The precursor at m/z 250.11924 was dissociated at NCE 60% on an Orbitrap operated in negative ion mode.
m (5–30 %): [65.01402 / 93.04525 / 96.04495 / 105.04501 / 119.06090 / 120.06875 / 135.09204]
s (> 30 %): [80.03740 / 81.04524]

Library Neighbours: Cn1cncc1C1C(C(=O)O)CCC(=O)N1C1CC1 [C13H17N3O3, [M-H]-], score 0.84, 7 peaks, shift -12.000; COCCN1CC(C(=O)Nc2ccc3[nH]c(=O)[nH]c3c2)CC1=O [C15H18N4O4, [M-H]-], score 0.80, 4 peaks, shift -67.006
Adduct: [M-H]-
Formula: C12H17N3O3
Fragments: 135.09204 C8H11N2-; 119.06090 C7H7N2-; 93.04525 C5H5N2-; 81.04524 C4H5N2-; 80.03740 C4H4N2-
Smiles: CCN1C(=O)CCC(C(=O)O)C1c1nccn1C
